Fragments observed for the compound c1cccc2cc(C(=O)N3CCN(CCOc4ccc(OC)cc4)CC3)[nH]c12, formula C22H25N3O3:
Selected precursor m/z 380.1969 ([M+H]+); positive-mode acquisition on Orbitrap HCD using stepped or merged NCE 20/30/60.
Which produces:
56.049:8 84.081:9 85.076:10 86.084:10 113.107:19 144.044:72 237.160:100 380.198:18
